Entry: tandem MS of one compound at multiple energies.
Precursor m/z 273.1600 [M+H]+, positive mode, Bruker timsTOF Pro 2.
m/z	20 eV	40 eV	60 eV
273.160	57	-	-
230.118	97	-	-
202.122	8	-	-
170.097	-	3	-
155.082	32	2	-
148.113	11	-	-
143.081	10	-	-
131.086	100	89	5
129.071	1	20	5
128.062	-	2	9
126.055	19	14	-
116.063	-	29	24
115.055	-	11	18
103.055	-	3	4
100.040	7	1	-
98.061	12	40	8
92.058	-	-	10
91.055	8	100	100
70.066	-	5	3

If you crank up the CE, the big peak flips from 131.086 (C10H11+) to 91.055 (C7H7+).
Fragments	230.118 C14H16NO2+, 155.082 C7H11N2O2+, 148.113 C10H14N+, 131.086 C10H11+, 129.071 C10H9+, 126.055 C6H8NO2+, 116.063 C9H8+, 115.055 C9H7+
Formula	C16H20N2O2
Smiles	CN1CC(C(=O)NCC2CC2c2ccccc2)CC1=O
